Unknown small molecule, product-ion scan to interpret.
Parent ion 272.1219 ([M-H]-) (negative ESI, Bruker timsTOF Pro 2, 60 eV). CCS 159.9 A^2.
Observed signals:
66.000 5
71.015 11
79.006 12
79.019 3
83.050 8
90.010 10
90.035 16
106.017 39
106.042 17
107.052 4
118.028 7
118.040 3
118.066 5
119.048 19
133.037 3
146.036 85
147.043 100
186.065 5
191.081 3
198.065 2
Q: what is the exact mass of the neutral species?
273.1289
What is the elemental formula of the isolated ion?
C12H16F2N3O2-
Key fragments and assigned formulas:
186.065 C10H8N3O-; 146.036 C7H4N3O-; 118.040 C6H4N3-; 106.017 C5H2N2O-; 83.050 C5H7O-
Looking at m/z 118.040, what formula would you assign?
C6H4N3-
Mass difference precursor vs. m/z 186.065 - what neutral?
C2H8F2O
Determine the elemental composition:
C12H17F2N3O2
Unsaturation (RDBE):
5
Groups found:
amide, pyrazole
Proper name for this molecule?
N-[3-(difluoromethyl)-5-methyl-1H-pyrazol-4-yl]-2-(oxan-4-yl)acetamide
Molecular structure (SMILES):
Cc1[nH]nc(C(F)F)c1NC(=O)CC1CCOCC1
